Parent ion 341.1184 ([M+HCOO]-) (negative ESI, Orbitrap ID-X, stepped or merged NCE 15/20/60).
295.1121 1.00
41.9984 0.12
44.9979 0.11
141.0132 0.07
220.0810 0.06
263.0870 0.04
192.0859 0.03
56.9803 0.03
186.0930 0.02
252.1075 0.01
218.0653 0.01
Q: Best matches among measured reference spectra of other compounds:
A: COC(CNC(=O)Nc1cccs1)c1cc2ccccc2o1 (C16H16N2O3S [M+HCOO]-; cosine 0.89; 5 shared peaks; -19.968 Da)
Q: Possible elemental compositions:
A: C9H15F3N6O2 (-2.2 ppm), C14H20N2O3S (+2.5 ppm), C10H19F2N4O2P (-4.0 ppm), C11H19ClF2N4O (-4.6 ppm); 17 CHNOPSFCl formulas within 5 ppm
Q: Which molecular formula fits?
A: C14H20N2O3S
Q: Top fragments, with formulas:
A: 295.1121 C14H19N2O3S-, 141.0132 C5H5N2OS-, 41.9984 CNO-
Q: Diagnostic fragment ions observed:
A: 41.9984 = cyanate
Q: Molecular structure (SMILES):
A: COC1(C(=O)Nc2csc(C(N)=O)c2)CCCCCC1
